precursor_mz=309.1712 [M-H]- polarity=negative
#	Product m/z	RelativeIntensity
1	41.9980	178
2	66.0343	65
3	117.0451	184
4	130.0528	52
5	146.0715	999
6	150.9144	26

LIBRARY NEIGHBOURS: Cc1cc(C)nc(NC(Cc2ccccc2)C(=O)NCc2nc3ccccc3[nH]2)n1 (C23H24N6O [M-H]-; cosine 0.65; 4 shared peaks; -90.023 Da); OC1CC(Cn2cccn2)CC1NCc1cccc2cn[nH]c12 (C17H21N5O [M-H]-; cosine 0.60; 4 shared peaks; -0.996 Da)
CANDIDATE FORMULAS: C11H19FN10 (+2.1 ppm), C15H28F2O2S (+2.2 ppm), C18H22N4O (-2.9 ppm); 12 CHNOPSFCl formulas within 5 ppm
FORMULA: C18H22N4O
SMILES: CC(C)CC(C(=O)NCc1nc2ccccc2[nH]1)n1cccc1
INSTRUMENT: Orbitrap ID-X
COLLISION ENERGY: NCE 60
